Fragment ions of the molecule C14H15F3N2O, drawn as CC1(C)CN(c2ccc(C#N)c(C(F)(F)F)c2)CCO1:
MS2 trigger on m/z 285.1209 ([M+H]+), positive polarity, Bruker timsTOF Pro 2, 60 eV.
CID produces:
102.0352:14; 125.0207:30; 126.0160:5; 132.0254:5; 139.0238:40; 145.0312:4; 151.0237:17; 152.0317:100; 155.0614:10; 156.0686:8 C10H8N2+; 165.0402:8; 170.0221:21 C8H3F3N+; 179.0429:34; 191.0418:7 C10H5F2N2+; 199.0486:8 C9H6F3N2+; 205.0579:8
